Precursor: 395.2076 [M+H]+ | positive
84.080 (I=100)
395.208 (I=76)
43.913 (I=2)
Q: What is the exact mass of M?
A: 394.2005
Q: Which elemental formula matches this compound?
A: C22H26N4O3
Q: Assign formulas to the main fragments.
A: 84.080 C5H10N+
Q: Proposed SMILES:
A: CN1CCCC1C(=O)N1CCN(C(=O)c2ccc(Oc3ccccc3)cn2)CC1
Q: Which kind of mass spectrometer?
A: Orbitrap ID-X
Q: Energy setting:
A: NCE 20
